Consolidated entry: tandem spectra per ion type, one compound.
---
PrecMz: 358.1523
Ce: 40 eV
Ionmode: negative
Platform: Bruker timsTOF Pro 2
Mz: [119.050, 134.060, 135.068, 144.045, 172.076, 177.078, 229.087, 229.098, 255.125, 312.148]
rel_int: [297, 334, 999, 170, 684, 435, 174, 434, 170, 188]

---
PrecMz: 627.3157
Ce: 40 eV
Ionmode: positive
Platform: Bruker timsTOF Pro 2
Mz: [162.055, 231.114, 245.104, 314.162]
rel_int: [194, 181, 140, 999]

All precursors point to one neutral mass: 313.1541 from 358.1523 as [M+HCOO]-; 313.1542 from 627.3157 as [2M+H]+.
Q: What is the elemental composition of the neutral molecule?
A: C16H19N5O2
Q: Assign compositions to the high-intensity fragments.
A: from the [2M+H]+ precursor, 314.162 C16H20N5O2+, 231.114 C13H15N2O2+, 162.055 C9H8NO2+
Q: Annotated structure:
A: CNC(=O)c1cccc(C(=O)N2CCCC2c2nncn2C)c1
